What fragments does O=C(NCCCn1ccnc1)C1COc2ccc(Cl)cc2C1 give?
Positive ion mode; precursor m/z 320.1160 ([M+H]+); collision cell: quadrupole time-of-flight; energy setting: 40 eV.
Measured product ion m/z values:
moz 167.026 height 100 label C9H8ClO+
moz 112.076 height 33 label C6H10NO+
moz 252.079 height 30 label C13H15ClNO2+
moz 139.031 height 19 label C8H8Cl+
moz 195.021 height 17 label C10H8ClO2+
moz 194.037 height 9 label C10H9ClNO+
moz 132.057 height 7
moz 141.011 height 5 label C7H6ClO+
moz 196.030 height 5
moz 84.044 height 5 label C4H6NO+
moz 103.054 height 4 label C8H7+
moz 131.049 height 2 label C9H7O+
Ion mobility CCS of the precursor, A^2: 169.1
